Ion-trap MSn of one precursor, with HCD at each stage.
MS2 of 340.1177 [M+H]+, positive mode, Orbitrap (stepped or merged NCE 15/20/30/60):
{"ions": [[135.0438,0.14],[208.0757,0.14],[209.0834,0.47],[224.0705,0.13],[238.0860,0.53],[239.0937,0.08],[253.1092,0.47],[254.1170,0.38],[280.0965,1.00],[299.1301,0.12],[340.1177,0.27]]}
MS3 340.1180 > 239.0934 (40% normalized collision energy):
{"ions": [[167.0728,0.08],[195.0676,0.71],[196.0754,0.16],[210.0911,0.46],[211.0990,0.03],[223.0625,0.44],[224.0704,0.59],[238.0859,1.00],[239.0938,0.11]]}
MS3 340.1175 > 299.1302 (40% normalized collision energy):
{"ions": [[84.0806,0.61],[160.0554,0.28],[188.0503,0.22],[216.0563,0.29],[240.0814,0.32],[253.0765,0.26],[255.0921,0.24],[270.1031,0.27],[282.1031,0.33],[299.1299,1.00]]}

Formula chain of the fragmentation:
C19H18NO5+ -(C4H5O3)-> C15H13NO2+
1. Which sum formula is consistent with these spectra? C19H17NO5
2. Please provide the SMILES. COc1ccc(-c2noc(CC(=O)O)c2-c2ccc(OC)cc2)cc1
3. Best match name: mofezolac
